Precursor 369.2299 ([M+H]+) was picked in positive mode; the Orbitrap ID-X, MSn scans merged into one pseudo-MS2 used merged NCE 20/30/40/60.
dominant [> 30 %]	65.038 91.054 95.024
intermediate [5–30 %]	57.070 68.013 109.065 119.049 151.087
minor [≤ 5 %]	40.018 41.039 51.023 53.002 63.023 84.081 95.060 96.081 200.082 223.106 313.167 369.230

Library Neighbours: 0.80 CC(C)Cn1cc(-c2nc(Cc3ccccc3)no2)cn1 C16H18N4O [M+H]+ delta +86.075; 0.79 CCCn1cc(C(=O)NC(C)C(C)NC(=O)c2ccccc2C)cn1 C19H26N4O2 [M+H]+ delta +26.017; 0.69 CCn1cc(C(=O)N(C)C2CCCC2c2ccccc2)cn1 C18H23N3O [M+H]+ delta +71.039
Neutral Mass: 368.2212
Formula: C21H28N4O2
Diagnostic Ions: 57.070 = butyl cation
Rdbe: 10
Name: N-[1-(1-tert-butyl-1H-pyrazole-4-carbonyl)piperidin-4-yl]-2-methylbenzamide
Smiles: C1CN(C(=O)c2cnn(C(C)(C)C)c2)CCC1NC(=O)c1ccccc1C
